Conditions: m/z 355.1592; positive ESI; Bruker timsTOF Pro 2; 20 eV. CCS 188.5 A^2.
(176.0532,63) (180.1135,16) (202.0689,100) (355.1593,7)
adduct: [M+H]+
formula: C19H22N4OS
groups: tertiary amine; benzene ring; thiazole
smiles: Cc1nc(-c2ccccc2)sc1C(C)N(C)Cc1noc(C2CC2)n1
